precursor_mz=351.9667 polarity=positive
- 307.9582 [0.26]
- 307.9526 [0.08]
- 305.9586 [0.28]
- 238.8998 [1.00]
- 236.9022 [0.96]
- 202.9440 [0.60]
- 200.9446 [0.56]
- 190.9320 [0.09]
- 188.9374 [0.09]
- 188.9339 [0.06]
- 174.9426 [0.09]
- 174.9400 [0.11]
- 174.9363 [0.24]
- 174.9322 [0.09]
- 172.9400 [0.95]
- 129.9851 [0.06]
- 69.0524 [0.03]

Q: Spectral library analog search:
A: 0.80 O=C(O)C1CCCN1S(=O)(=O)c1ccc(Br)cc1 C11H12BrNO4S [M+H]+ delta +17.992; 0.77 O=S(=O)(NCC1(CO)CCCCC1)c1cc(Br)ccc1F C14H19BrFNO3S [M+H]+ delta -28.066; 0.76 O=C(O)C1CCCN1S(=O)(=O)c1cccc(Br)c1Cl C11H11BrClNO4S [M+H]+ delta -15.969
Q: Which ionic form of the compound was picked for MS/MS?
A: [M+H]+
Q: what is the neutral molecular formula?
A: C11H11BrFNO4S
Q: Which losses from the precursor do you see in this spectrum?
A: CH2O2 (formic acid (or H2O + CO)) to 305.9586
Q: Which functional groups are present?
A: carboxylic acid; sulfonamide; benzene ring; pyrrolidine; aryl fluoride; aryl bromide
Q: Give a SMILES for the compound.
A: O=C(O)C1CCCN1S(=O)(=O)c1cccc(Br)c1F
Q: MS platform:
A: Bruker timsTOF Pro 2
Q: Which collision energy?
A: 40 eV
Q: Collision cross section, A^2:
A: 158.2
